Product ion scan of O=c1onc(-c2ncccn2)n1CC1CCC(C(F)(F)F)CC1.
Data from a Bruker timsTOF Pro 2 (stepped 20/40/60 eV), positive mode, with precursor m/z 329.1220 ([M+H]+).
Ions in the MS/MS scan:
79.0294 ... 55
97.0443 ... 3
105.0706 ... 2
121.0517 ... 37
122.0356 ... 3
123.0609 ... 2
125.0766 ... 6
145.0828 ... 4
165.0415 ... 100
329.1226 ... 37
CCS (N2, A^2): 170.7
